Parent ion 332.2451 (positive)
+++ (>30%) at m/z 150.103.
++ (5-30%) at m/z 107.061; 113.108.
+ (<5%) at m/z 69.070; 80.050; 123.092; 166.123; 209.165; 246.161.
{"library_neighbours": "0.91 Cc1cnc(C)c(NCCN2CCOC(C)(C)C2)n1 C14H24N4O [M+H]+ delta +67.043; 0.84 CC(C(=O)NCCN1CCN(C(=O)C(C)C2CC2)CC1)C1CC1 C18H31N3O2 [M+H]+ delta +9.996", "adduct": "[M+H]+", "candidate_formulas": "C15H30FN5O2 (-1.6 ppm), C18H29N5O (+1.9 ppm), C16H34N3O2P (-3.1 ppm), C18H34FNOS (+10.0 ppm); 9 CHNOPSFCl formulas within 10 ppm", "formula": "C18H29N5O", "fragments": "150.103 C8H12N3+; 113.108 C6H13N2+; 107.061 C6H7N2+", "smiles": "Cc1cnc(C)c(NCCN2CCN(C(=O)C3CCCC3)CC2)n1", "instrument": "Bruker timsTOF Pro 2", "collision_energy": "40 eV", "ccs": "186.8"}
